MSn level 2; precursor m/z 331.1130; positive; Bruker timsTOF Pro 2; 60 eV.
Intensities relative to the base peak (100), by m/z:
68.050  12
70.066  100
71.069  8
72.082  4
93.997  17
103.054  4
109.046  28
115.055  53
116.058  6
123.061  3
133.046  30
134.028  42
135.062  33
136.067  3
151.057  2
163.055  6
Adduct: [M+H]+
Formula: C14H19FN2O4S
Smiles: O=C(O)C(CNS(=O)(=O)N1CCCC1)Cc1cccc(F)c1
